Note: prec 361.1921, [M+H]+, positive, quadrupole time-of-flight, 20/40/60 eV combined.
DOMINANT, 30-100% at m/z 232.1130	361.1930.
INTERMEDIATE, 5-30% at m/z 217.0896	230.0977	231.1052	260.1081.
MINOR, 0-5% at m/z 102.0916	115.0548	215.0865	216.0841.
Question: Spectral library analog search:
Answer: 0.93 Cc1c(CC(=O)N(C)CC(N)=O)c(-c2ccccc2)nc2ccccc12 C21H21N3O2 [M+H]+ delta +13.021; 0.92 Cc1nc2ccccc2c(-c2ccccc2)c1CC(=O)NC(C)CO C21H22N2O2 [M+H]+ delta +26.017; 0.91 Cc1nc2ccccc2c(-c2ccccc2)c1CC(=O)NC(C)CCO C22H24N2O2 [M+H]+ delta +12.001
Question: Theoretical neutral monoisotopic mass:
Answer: 360.1838
Question: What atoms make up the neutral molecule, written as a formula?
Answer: C23H24N2O2
Question: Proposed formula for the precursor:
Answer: C23H25N2O2+
Question: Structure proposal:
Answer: c1(-c2c(CC(=O)NCC3CCCO3)c(C)nc3ccccc23)ccccc1
